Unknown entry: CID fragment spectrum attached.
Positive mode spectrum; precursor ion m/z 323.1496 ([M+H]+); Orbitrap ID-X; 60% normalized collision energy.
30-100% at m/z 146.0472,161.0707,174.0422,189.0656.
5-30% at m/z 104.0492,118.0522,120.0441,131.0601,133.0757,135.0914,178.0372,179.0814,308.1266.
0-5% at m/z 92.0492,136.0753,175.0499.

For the [M+H]+ case the neutral comes to 323.1496 - 1.0073 = 322.1423 Da.
Filtering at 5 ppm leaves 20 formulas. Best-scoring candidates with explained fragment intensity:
C13H18F4N4O +2.0 ppm, 16%
C18H18N4O2 -2.0 ppm, 98%
C9H20FN8O2P -2.4 ppm, 82%
C11H15FN10O +2.8 ppm, 48%
C10H20ClFN8O -2.9 ppm, 71%
Final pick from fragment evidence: C18H18N4O2, at -2.0 ppm, RDBE 12.
Proposed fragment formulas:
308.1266 C17H16N4O2+, loss of a methyl radical (CH3)
189.0656 C10H9N2O2+, loss of C8H10N2
174.0422 C9H6N2O2+, loss of C9H13N2
161.0707 C9H9N2O+, loss of C9H10N2O
146.0472 C8H6N2O+, loss of C10H13N2O
135.0914 C8H11N2+, loss of C10H8N2O2
133.0757 C8H9N2+, loss of C10H10N2O2
131.0601 C8H7N2+, loss of C10H12N2O2
104.0492 C7H6N+, loss of C11H13N3O2
Interpreted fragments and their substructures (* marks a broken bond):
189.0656 *C(=O)c1ccc2c(OC)n(C)nc2c1
135.0914 *N1CCCc2cnccc21
133.0757 *N1CCCc2cnccc21
131.0601 *N1CCCc2cnccc21
Structure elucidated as COc1c2ccc(C(=O)N3CCCc4cnccc43)cc2nn1C; its formula is C18H18N4O2.
